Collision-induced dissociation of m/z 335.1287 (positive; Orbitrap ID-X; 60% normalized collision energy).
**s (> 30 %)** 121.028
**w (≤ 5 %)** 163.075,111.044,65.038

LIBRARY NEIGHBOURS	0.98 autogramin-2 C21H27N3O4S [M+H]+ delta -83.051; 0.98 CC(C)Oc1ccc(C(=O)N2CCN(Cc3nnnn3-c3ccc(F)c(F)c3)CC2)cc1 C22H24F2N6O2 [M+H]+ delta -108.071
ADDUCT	[M+H]+
NEUTRAL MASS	334.1212
CANDIDATE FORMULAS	C14H18N6O2S (+0.7 ppm), C19H20F2OS (+3.4 ppm), C9H13F3N10O (-3.5 ppm), C19H15FN4O (-4.7 ppm); 36 CHNOPSFCl formulas within 5 ppm
FORMULA	C14H18N6O2S
FRAGMENTS	163.075 C10H11O2+, 121.028 C7H5O2+, 65.038 C5H5+
NAME	N-[(2-ethyl-2H-tetrazol-5-yl)carbamothioyl]-4-propoxybenzamide
SMILES	CCCOc1ccc(C(=O)NC(=S)Nc2nnn(CC)n2)cc1
